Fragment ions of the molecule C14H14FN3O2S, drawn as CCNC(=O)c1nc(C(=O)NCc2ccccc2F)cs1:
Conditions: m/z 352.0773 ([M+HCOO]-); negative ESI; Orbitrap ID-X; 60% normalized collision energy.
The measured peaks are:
44.998 ... 100;
50.003 ... 15;
83.991 ... 16 (C3H2NS-);
235.034 ... 2
